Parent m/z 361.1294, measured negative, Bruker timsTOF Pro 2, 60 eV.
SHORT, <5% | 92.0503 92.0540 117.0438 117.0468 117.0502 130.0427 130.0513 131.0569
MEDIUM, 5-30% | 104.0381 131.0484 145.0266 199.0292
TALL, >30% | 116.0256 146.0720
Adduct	[M-H]-
Formula	C18H17F3N4O
Smiles	Cc1cc(C(=O)NC(C)c2cccc(C(F)(F)F)c2)c2cnn(C)c2n1
Name	1,6-dimethyl-N-{1-[3-(trifluoromethyl)phenyl]ethyl}-1H-pyrazolo[3,4-b]pyridine-4-carboxamide
